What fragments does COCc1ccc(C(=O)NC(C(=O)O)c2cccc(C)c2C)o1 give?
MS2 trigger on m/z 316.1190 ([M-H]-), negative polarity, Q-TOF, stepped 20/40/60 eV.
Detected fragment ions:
87.0422, 28 | 93.0338, 48 | 111.0442, 671 | 124.0404, 28 | 132.0810, 122 | 272.1282, 999
Ion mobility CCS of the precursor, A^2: 269.6
